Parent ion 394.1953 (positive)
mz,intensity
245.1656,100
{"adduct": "[M+H]+", "formula": "C23H27N3OS", "fragments": "245.1656 C15H21N2O+", "smiles": "Cc1cccc(C(=O)N2CCCN(C(C)Cc3nc4ccccc4s3)CC2)c1", "instrument": "Bruker timsTOF Pro 2", "collision_energy": "20 eV", "ccs": "192.4"}
